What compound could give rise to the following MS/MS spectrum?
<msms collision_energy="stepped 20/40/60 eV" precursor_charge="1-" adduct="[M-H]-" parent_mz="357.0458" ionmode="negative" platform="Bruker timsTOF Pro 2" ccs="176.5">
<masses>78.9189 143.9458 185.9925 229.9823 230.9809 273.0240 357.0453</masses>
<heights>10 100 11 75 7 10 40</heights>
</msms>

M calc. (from [M-H]-): 357.0458 + 1.0073 = 358.0531 Da
Allowing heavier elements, C14H19BrN2O4 fits at +0.7 ppm (RDBE 6).
Fragment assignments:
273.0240 C10H14BrN2O2-, loss of C4H4O2
185.9925 C7H9BrN-, loss of C7H9NO4
143.9458 C4H3BrN-, loss of C10H15NO4
78.9189 Br-, loss of C14H18N2O4; bromide
Interpreted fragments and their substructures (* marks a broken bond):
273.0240 *OCCN(*)C(=O)c1cc(Br)cn1C(C)C
185.9925 *c1cc(Br)cn1C(C)C
143.9458 *c1cc(Br)cn1*
What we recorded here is 2-{4-[4-bromo-1-(propan-2-yl)-1H-pyrrole-2-carbonyl]morpholin-2-yl}acetic acid, with formula C14H19BrN2O4 and SMILES C1C(CC(=O)O)OCCN1C(=O)c1cc(Br)cn1C(C)C.
